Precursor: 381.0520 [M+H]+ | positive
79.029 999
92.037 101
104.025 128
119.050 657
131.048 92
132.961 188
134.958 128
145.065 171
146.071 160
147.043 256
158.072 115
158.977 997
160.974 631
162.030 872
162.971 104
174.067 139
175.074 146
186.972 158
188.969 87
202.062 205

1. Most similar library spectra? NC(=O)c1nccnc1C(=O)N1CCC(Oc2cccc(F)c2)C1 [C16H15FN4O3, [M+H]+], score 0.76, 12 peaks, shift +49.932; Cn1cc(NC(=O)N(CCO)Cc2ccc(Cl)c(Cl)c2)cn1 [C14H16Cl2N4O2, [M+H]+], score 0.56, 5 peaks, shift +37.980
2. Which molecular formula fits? C16H14Cl2N4O3
3. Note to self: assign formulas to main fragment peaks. 202.062 C10H8N3O2+; 162.030 C7H4N3O2+; 158.977 C7H5Cl2+; 119.050 C8H7O+; 79.029 C4H3N2+
4. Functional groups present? amide; benzene ring; pyrrolidine; aryl chloride
5. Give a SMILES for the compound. c1c(OC2CCN(C(=O)c3nccnc3C(N)=O)C2)ccc(Cl)c1Cl
6. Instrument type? Bruker timsTOF Pro 2
7. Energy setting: 60 eV
8. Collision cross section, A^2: 179.3
